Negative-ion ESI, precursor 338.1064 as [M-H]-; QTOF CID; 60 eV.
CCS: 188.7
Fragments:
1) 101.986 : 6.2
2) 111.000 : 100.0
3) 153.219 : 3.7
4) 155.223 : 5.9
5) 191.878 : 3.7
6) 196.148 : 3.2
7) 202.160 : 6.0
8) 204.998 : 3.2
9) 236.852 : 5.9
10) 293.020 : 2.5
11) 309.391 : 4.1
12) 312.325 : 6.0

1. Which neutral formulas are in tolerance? C19H18ClN3O (-0.5 ppm), C14H18ClF4N3 (+3.4 ppm), C17H17N5OS (-5.0 ppm), C15H24Cl2FNO2 (-9.2 ppm), C14H15F6N3 (-9.9 ppm); 65 CHNOPSFCl formulas within 10 ppm
2. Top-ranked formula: C19H18ClN3O
3. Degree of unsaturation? 12
